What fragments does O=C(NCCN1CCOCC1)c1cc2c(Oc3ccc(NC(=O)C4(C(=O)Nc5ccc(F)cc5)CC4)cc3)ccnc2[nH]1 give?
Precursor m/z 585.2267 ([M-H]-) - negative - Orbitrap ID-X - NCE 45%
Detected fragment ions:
<mz>292.108</mz><i>100</i> (C17H14N3O2-);<mz>406.151</mz><i>86</i> (C21H20N5O4-);<mz>250.061</mz><i>67</i> (C14H8N3O2-);<mz>448.198</mz><i>42</i> (C24H26N5O4-);<mz>224.082</mz><i>35</i> (C13H10N3O-);<mz>178.067</mz><i>30</i> (C10H9FNO-);
<mz>380.171</mz><i>26</i> (C20H22N5O3-);<mz>110.041</mz><i>17</i> (C6H5FN-);<mz>473.117</mz><i>8</i>;<mz>585.227</mz><i>8</i> (C31H30FN6O5-)
